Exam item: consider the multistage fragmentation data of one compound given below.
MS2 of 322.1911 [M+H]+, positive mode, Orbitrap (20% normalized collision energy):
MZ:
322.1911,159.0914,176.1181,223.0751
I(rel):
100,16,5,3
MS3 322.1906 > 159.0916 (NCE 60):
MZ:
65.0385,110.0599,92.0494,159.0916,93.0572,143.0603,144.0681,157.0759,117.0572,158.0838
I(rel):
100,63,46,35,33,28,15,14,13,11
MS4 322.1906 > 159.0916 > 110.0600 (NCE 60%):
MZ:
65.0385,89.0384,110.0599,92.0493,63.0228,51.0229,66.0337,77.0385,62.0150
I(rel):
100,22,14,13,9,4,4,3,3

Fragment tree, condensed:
C20H24N3O+ -(C10H13NO)-> C10H11N2+
Which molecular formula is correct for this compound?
C20H23N3O
SMILES:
Cc1cccn2cc(CCNC(=O)CCCc3ccccc3)nc12
